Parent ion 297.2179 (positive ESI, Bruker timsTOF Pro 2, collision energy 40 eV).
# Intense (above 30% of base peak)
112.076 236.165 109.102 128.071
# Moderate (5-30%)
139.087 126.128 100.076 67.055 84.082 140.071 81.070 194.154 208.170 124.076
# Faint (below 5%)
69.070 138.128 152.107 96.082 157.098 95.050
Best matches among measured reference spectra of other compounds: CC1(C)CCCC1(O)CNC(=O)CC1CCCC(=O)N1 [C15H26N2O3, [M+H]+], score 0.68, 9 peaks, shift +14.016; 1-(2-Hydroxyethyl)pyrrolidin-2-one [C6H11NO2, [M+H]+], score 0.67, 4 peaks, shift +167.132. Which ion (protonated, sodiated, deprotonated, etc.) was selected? [M+H]+. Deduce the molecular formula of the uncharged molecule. C16H28N2O3. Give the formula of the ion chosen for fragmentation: C16H29N2O3+. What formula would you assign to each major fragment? 236.165 C14H22NO2+; 112.076 C6H10NO+; 109.102 C8H13+. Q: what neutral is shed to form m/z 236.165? C2H7NO. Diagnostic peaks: 84.082 = tetrahydropyridinium (piperidine type). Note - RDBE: 4. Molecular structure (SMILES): COCCC1(CNC(=O)C2(C)CCC(=O)NC2)CCCC1.
